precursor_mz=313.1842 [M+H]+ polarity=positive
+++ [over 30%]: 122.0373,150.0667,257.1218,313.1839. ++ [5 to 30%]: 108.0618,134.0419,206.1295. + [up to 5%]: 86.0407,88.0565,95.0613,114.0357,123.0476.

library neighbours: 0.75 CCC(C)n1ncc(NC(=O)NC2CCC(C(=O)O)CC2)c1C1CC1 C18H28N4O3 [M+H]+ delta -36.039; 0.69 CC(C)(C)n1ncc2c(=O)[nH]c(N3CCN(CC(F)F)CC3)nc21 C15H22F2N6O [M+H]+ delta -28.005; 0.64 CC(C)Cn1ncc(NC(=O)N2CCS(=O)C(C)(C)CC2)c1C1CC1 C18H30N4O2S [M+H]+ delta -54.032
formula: C15H22F2N4O
precursor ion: C15H23F2N4O+
fragments: 257.1218 C11H15F2N4O+, 206.1295 C11H16N3O+, 150.0667 C7H8N3O+
groups: urea, pyrrolidine, pyrazole
name: N-[1-(butan-2-yl)-5-cyclopropyl-1H-pyrazol-4-yl]-3,3-difluoropyrrolidine-1-carboxamide
smiles: C1CC1c1c(NC(=O)N2CCC(F)(F)C2)cnn1C(C)CC
instrument: Bruker timsTOF Pro 2
collision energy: 20/40/60 eV combined
ccs: 176.2
